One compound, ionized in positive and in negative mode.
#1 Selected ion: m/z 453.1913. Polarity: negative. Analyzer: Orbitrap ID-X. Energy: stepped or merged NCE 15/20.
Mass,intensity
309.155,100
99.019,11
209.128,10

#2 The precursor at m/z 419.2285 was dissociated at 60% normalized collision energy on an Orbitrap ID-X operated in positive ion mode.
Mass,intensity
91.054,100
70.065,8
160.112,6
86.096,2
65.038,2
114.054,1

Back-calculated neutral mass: 418.2219 from 453.1913 as [M+Cl]-, 418.2212 from 419.2285 as [M+H]+.
formula	C21H30N4O5
fragments	from the [M+H]+ precursor, 160.112 C11H14N+; 91.054 C7H7+; 70.065 C4H8N+
smiles	CC(C)CC(NC(=O)C1CCCN1C(=O)OCc1ccccc1)C(=O)NCC(N)=O
name	Z-Pro-leu-gly-NH2
